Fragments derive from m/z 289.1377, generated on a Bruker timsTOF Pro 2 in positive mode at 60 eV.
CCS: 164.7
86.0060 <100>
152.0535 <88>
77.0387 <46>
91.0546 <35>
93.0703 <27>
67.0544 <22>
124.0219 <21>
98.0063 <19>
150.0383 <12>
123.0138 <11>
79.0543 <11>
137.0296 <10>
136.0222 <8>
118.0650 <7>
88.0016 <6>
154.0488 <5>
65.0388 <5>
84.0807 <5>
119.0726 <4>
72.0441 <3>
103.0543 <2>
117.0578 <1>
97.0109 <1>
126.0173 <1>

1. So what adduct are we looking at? [M+H]+
2. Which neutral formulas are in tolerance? C16H20N2OS (+2.7 ppm), C8H16F4N6O (-6.1 ppm), C11H20F4N2S (+7.3 ppm), C9H17FN8S (+8.1 ppm), C17H21O2P (+8.7 ppm); 29 CHNOPSFCl formulas within 10 ppm
3. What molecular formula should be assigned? C16H20N2OS
4. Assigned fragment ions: 152.0535 C8H10NS+, 93.0703 C7H9+, 91.0546 C7H7+, 86.0060 C3H4NS+, 77.0387 C6H5+
5. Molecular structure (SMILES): O=C(NC1(c2nccs2)CCCC1)C1CC2C=CC1C2
